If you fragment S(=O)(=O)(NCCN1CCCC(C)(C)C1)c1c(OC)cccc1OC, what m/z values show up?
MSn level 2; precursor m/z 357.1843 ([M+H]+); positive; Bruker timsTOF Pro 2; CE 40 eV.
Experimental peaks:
72.0809   2% C4H10N+
77.0391   3% C6H5+
97.1014   7% C7H13+
107.0493   5% C7H7O+
109.0649   3% C7H9O+
112.1124   2% C7H14N+
114.1278   3% C7H16N+
126.1281   28% C8H16N+
140.1439   100% C9H18N+
141.0009   7% C6H5O2S+
153.0549   4%
171.0111   6% C7H7O3S+
201.0222   13% C8H9O4S+
219.1167   8%
244.0647   8% C10H14NO4S+
357.1847   7% C17H29N2O4S+
